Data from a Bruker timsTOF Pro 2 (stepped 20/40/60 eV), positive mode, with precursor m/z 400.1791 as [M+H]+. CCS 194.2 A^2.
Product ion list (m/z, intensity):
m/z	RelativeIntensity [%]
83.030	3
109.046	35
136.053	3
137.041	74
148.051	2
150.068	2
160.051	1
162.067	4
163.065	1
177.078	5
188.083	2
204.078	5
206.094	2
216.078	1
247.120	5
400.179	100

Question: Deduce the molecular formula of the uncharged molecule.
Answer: C20H22FN5O3
Question: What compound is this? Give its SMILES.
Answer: Cc1c(F)cccc1C(=O)NC(C)C1CN(c2ncnc3onc(C)c23)CCO1
